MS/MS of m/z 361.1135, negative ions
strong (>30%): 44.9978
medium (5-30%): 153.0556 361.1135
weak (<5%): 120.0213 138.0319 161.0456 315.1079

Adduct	[M+HCOO]-
Neutral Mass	316.1158
Candidate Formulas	C9H25N4O2PS2 (-1.1 ppm), C14H20O8 (-1.6 ppm), C10H25ClN4OS2 (-1.7 ppm), C13H23F3OS2 (+3.3 ppm), C12H20ClF3N2O2 (-3.9 ppm); 25 CHNOPSFCl formulas within 5 ppm
Formula	C14H20O8
Class	Carbohydrates and carbohydrate conjugates
Smiles	COc1cc(CO)ccc1OC1OC(CO)C(O)C(O)C1O
Name	vanilloloside
Instrument	Orbitrap ID-X
Collision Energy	NCE 15/20/60 merged
